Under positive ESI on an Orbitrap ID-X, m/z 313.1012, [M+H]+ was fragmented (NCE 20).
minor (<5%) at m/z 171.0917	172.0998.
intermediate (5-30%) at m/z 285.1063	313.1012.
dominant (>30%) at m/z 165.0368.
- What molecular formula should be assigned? C17H16N2O2S
- Suggested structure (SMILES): O=C(c1ccc(SCC)cc1)N1CC(=O)Nc2ccccc21
